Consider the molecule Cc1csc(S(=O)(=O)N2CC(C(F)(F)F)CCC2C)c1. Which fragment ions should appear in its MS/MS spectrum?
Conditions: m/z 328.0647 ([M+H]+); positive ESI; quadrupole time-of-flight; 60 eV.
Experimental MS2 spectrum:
-----
- {152.0684, 100} (C6H9F3N+)
- {85.0111, 83} (C4H5S+)
- {97.0110, 75} (C5H5S+)
- {113.0059, 51}
- {166.0838, 16} (C7H11F3N+)
- {68.9800, 13}
- {138.0530, 11} (C5H7F3N+)
- {69.0342, 8}
-----
